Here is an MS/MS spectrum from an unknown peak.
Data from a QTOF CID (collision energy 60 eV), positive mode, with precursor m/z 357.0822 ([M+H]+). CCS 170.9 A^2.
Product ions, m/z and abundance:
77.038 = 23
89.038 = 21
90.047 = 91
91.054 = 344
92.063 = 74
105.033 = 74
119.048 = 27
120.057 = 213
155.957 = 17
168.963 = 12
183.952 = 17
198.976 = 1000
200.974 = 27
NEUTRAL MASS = 356.0736
FRAGMENTS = 198.976 C8H8BrO+, 120.057 C8H8O+, 91.054 C7H7+
FORMULA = C15H21BrN2O3
RDBE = 6
GROUPS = amide; methoxy; tertiary amine; benzene ring; pyrrolidine; aryl bromide
SMILES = COCC1(C(N)=O)CCCN1Cc1ccc(OC)cc1Br
